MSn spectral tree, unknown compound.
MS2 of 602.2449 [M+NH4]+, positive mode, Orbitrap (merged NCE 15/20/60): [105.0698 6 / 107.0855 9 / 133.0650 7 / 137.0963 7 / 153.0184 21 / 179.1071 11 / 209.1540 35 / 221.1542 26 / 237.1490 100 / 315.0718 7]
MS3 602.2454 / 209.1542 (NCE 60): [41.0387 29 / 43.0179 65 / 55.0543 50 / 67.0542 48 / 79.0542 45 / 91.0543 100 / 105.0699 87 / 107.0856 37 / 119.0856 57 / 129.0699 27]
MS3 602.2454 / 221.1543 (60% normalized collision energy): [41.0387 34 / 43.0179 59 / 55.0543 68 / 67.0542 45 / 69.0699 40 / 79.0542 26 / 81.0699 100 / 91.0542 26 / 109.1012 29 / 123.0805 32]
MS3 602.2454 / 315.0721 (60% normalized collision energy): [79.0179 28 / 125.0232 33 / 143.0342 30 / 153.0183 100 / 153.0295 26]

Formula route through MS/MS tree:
C27H40NO14+, minus C14H19NO12 gives C13H21O2+
C27H40NO14+, minus C13H19NO12 gives C14H21O2+
C27H40NO14+, minus C14H25NO5 gives C13H15O9+
Question: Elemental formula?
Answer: C27H36O14
Question: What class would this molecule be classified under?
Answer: Benzenoids > Benzene and substituted derivatives > Benzoic acids and derivatives
Question: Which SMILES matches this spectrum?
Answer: CC(C)(O)C=C1C(=O)C(C)(C)C(=O)C(C)(C)C1(O)OC1OC(COC(=O)c2cc(O)c(O)c(O)c2)C(O)C(O)C1O
